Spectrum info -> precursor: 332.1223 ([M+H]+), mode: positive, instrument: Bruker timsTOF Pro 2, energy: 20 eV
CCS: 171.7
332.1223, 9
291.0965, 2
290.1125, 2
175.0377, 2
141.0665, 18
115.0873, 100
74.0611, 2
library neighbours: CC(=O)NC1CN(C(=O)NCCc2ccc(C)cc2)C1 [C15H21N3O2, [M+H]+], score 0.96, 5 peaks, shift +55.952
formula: C14H16F3N3O3
smiles: CC(=O)NC1CN(C(=O)NCc2cccc(OC(F)(F)F)c2)C1
